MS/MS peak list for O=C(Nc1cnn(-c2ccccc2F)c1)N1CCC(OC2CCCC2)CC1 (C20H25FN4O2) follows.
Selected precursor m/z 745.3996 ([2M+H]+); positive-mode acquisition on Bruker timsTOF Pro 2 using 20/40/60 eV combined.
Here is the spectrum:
faint: m/z 170.154,196.134,305.141
moderate: m/z 84.081,204.057,287.130
intense: m/z 128.071,373.204
Ion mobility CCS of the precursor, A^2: 284.2
